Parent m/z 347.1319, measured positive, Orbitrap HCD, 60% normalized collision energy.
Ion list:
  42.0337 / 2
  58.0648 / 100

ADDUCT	[M+H]+
FORMULA	C17H16F2N4O2
SMILES	CN(C)Cc1noc2ccc(NC(=O)Nc3c(F)cccc3F)cc12
